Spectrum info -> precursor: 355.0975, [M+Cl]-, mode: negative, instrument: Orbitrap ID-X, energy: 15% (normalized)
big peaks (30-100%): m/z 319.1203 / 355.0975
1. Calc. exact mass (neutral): 320.1292
2. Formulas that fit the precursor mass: C7H19ClF2N8O2 (-2.1 ppm), C17H21ClN2O2 (-3.3 ppm), C9H23Cl2FN6O (-4.2 ppm), C12H18F2N4O4 (-4.7 ppm); 26 CHNOPSFCl formulas within 5 ppm
3. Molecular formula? C17H21ClN2O2
4. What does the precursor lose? ClH (hydrogen chloride) to 319.1203
5. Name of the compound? 2-chloro-N-cyclohexyl-5-[(cyclopropylcarbonyl)amino]benzamide
6. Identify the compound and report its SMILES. O=C(NC1CCCCC1)c1cc(NC(=O)C2CC2)ccc1Cl
